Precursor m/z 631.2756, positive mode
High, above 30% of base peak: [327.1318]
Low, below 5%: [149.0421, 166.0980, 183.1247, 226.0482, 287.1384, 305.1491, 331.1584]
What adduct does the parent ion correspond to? [2M+Na]+. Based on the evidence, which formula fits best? C16H20N2O4. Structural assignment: COCC(O)CN(C)C(=O)c1ncoc1-c1ccc(C)cc1. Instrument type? Bruker timsTOF Pro 2. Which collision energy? stepped 20/40/60 eV. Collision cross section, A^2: 248.3.
